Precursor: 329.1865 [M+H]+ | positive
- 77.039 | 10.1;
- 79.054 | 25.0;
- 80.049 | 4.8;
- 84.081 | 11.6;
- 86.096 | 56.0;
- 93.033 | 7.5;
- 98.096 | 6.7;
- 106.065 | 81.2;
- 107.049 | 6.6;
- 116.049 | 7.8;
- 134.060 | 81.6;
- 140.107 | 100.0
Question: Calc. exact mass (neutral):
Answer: 328.1787
Question: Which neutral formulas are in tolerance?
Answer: C19H24N2O3 (+1.6 ppm), C16H28ClF3O (+3.5 ppm), C19H27ClF2 (+7.0 ppm); 37 CHNOPSFCl formulas within 10 ppm
Question: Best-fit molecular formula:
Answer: C19H24N2O3
Question: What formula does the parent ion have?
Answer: C19H25N2O3+
Question: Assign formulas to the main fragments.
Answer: 140.107 C8H14NO+; 134.060 C8H8NO+; 106.065 C7H8N+; 86.096 C5H12N+; 79.054 C6H7+
Question: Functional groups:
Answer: amide; benzene ring; piperidine
Question: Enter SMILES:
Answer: O=C(C1CCC1)N1CC(C(=O)N2CCCCC2)Oc2ccccc21
Question: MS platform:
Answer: Bruker timsTOF Pro 2
Question: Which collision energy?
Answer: 60 eV
Question: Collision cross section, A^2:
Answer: 176.1
